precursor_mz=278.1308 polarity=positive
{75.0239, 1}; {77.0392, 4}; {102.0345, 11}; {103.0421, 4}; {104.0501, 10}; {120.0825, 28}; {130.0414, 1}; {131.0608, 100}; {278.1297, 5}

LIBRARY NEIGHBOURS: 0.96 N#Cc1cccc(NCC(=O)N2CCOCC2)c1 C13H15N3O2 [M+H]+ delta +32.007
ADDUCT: [M+H]+
NEUTRAL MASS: 277.1227
CANDIDATE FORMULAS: C9H19F4N3S (-0.2 ppm), C14H16FN3O2 (+3.1 ppm), C14H19N3OS (-4.9 ppm), C8H18F3N3O4 (-5.1 ppm), C9H19N5O3S (+9.6 ppm); 19 CHNOPSFCl formulas within 10 ppm
FORMULA: C14H16FN3O2
PRECURSOR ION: C14H17FN3O2+
FRAGMENTS: 131.0608 C8H7N2+, 120.0825 C5H11FNO+, 104.0501 C4H7FNO+, 102.0345 C4H5FNO+, 77.0392 C3H6FO+
SMILES: N#Cc1ccc(NCC(=O)N2CC(OCCF)C2)cc1
INSTRUMENT: Bruker timsTOF Pro 2
COLLISION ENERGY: 20/40/60 eV combined
CCS: 172.3
